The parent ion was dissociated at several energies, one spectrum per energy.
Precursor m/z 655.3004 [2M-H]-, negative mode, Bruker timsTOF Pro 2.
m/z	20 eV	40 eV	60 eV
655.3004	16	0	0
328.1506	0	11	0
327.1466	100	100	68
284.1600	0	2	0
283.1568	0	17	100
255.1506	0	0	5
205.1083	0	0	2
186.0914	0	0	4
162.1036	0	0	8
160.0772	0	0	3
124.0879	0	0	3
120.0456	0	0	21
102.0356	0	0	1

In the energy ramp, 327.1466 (C17H19N4O3-) starts as the base peak and 283.1568 (C16H19N4O-) ends as it.
fragments	327.1466 C17H19N4O3-; 283.1568 C16H19N4O-; 120.0456 C7H6NO-
formula	C17H20N4O3
smiles	CC(C)c1nc2n(n1)CC(NC(=O)c1cccc(C(=O)O)c1)CC2
